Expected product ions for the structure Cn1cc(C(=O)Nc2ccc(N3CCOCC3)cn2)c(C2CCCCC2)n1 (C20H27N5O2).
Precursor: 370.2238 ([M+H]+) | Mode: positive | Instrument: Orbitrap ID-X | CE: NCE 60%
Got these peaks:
major (>30%) | 173.107 [C11H13N2+]
moderate (5-30%) | 83.060 [C4H7N2+] / 95.060 [C5H7N2+] / 123.055 [C6H7N2O+] / 132.081 [C9H10N+] / 133.076 [C8H9N2+] / 145.076 [C9H9N2+] / 158.084 [C10H10N2+] / 163.123 [C10H15N2+] / 165.139 [C10H17N2+] / 181.097 / 191.118 [C11H15N2O+]
